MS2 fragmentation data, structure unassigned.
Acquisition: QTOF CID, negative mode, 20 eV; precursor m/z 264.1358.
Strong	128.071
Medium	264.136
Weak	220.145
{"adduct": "[M-H]-", "formula": "C13H19N3O3", "smiles": "CCn1cc(CC(=O)N2CCCCC2C(=O)O)cn1"}
